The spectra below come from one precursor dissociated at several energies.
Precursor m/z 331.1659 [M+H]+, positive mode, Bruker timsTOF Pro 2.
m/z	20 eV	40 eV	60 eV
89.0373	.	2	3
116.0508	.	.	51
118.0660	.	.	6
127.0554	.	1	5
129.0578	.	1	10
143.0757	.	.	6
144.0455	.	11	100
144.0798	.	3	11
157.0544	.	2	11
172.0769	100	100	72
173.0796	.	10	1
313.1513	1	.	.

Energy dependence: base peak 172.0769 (C11H10NO+) at low CE -> 144.0455 (C9H6NO+) at high CE.
List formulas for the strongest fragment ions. 172.0769 C11H10NO+; 157.0544 C10H7NO+; 144.0455 C9H6NO+; 116.0508 C8H6N+. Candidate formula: C18H22N2O4. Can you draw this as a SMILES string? CCn1cc(C(=O)NC2(CC(=O)O)CCOCC2)c2ccccc21.
